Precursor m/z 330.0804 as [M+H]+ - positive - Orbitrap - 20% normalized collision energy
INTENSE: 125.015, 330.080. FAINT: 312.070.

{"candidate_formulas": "C17H13ClFN3O (0.0 ppm), C11H21Cl2N3O2S (-0.1 ppm), C14H16FNO5S (-0.6 ppm), C15H9F2N5O2 (+2.1 ppm); 34 CHNOPSFCl formulas within 5 ppm", "formula": "C17H13ClFN3O", "fragments": "125.015 C7H6Cl+", "diagnostic_ions": "125.015 = chlorobenzyl", "smiles": "O=C(Nc1ccn(Cc2ccc(Cl)cc2)n1)c1cccc(F)c1"}
